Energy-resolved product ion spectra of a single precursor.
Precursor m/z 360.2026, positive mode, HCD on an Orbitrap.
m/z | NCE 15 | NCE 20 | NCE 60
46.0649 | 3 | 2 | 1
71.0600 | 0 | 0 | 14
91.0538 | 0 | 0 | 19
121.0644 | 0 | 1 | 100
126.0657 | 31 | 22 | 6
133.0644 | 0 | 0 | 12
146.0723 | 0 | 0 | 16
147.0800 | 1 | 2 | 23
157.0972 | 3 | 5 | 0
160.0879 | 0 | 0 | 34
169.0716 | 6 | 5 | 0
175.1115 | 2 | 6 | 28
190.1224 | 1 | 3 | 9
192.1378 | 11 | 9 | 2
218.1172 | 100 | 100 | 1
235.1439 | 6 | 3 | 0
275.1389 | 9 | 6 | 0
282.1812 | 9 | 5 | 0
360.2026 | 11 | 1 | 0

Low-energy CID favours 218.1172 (C13H16NO2+), whereas high-energy CID favours 121.0644 (C8H9O+).
Adduct	[M+H]+
Fragments	218.1172 C13H16NO2+, 192.1378 C12H18NO+, 175.1115 C12H15O+, 147.0800 C10H11O+, 133.0644 C9H9O+, 126.0657 C5H8N3O+, 121.0644 C8H9O+, 91.0538 C7H7+
Formula	C18H25N5O3
Smiles	COc1cccc(C2CCN(C(=O)NCc3nc(N(C)C)no3)CC2)c1
